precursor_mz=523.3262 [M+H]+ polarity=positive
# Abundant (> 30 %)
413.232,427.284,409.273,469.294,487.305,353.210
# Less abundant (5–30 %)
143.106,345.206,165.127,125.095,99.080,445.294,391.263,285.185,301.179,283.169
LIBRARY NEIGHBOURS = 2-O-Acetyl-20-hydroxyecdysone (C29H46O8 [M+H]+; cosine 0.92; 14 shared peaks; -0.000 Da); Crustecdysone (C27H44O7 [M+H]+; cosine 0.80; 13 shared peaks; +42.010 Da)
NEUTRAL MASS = 522.3193
FORMULA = C29H46O8
PRECURSOR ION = C29H47O8+
NEUTRAL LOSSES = H4O2 (two waters) to 487.305
SMILES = C1(C(C)(O)C(O)CCC(C)(C)O)CCC2(O)C3=CC(=O)C4CC(OC(C)=O)C(O)CC4(C)C3CCC12C
NAME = 3-O-Acetyl-20-hydroxyecdysone
MAIN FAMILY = Asteraceae
INSTRUMENT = Orbitrap ID-X
COLLISION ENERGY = NCE 20
